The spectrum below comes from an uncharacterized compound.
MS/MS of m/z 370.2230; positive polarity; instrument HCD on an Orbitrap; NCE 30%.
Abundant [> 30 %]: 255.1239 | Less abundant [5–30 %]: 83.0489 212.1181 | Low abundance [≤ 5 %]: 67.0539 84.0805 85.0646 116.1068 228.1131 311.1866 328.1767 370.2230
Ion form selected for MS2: [M+H]+. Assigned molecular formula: C20H27N5O2. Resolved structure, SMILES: CN(C(=O)N1CCC(c2nc(-c3ccccc3)n[nH]2)CC1)C1CCOCC1. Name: N-methyl-N-(oxan-4-yl)-4-(3-phenyl-1H-1,2,4-triazol-5-yl)piperidine-1-carboxamide.
